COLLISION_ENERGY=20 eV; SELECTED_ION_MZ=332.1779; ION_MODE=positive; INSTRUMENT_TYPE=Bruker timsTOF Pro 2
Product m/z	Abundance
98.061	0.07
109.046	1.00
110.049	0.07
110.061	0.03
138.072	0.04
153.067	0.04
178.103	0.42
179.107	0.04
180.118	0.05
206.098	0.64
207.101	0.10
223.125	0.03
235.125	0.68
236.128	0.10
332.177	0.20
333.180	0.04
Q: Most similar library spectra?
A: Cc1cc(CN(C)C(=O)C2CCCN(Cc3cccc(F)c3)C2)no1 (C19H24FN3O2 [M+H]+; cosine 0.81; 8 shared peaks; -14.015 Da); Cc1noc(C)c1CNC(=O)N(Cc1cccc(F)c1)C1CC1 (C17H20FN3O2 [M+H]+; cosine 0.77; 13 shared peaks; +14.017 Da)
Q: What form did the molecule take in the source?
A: [M+H]+
Q: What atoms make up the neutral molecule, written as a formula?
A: C18H22FN3O2
Q: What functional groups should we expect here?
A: urea, benzene ring, aryl fluoride
Q: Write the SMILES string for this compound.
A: Cc1noc(C)c1CNC(=O)N(Cc1ccccc1F)C1CCC1
Q: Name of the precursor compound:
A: 1-cyclobutyl-3-[(3,5-dimethyl-1,2-oxazol-4-yl)methyl]-1-[(2-fluorophenyl)methyl]urea
